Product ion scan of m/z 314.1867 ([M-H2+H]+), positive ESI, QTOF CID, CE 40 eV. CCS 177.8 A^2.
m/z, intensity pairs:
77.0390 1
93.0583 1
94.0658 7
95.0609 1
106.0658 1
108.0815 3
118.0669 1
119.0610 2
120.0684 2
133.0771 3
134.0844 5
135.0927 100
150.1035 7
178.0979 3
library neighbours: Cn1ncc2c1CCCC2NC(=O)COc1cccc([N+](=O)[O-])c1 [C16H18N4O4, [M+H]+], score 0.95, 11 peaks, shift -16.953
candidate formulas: C10H27ClFN7O (+0.3 ppm), C18H25N3O2 (+1.3 ppm), C13H28F3N3S (-1.7 ppm), C15H29N3O2S (-9.4 ppm); 18 CHNOPSFCl formulas within 10 ppm
formula: C18H25N3O2
fragments: 150.1035 C8H12N3+, 135.0927 C8H11N2+, 134.0844 C8H10N2+, 133.0771 C8H9N2+, 94.0658 C6H8N+
smiles: CC1CCN(C(=O)CN2CC(C)C(=O)Nc3ccccc32)CC1
name: 3-methyl-5-[2-(4-methylpiperidin-1-yl)-2-oxoethyl]-2,3,4,5-tetrahydro-1H-1,5-benzodiazepin-2-one
